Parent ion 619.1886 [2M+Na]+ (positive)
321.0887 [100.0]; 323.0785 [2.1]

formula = C13H18N2O4S
instrument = Bruker timsTOF Pro 2
collision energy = 20 eV
ccs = 241.2
